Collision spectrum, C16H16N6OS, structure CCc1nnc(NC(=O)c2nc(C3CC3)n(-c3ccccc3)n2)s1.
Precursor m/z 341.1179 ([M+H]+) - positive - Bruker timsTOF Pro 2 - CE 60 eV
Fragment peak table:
strong (>30%): 77.039 [C6H5+] 117.045
medium (5-30%): 65.039 89.039 90.034 91.054 92.050 144.081 156.023 [C5H6N3OS+] 170.072 [C10H8N3+] 186.103 [C11H12N3+] 212.083 [C12H10N3O+]
weak (<5%): 69.009 84.986 [C2HN2S+] 103.055 113.017 [C4H5N2S+] 115.055 119.061 143.074 158.071 [C9H8N3+]
